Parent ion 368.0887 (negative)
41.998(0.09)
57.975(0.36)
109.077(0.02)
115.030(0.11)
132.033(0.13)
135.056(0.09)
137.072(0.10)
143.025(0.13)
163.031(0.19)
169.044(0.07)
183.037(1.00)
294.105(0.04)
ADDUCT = [M-H]-
NEUTRAL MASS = 369.0959
CANDIDATE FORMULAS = C16H17F2N3O3S (+0.3 ppm), C15H19ClF3NO4 (+1.4 ppm), C13H21ClF5NOS (+2.0 ppm), C11H15N9O4S (-2.2 ppm); 61 CHNOPSFCl formulas within 5 ppm
FORMULA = C16H17F2N3O3S
FRAGMENTS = 169.044 C7H9N2OS-; 137.072 C7H9N2O-; 135.056 C7H7N2O-; 57.975 CNS-; 41.998 CNO-
DIAGNOSTIC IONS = 41.998 = cyanate
RDBE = 9
CLASS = Anilides
SMILES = c1c(CCC)nc(SCC(=O)Nc2ccc(OC(F)F)cc2)[nH]c1=O
NAME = MMP-9-IN-1
INSTRUMENT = Orbitrap ID-X
COLLISION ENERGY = NCE 60
